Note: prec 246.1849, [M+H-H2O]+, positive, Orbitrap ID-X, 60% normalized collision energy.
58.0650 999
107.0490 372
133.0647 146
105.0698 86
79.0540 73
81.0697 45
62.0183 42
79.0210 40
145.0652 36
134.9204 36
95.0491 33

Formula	C16H25NO2
Fragments	133.0647 C9H9O+, 107.0490 C7H7O+, 105.0698 C8H9+, 79.0540 C6H7+, 58.0650 C3H8N+
Class	Alcohols and polyols
Smiles	CN(C)CC(c1ccc(O)cc1)C1(O)CCCCC1
Name	Desvenlafaxine
